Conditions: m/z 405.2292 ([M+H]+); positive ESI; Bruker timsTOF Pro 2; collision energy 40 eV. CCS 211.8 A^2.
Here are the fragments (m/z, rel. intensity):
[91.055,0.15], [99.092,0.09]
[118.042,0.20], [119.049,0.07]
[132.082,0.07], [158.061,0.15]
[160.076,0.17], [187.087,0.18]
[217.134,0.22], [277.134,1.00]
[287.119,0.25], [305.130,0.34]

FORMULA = C24H28N4O2
SMILES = C12(CCN(C(=O)c3ccc(CN4CCN(C)CC4)cc3)C1)C(=O)Nc1ccccc12
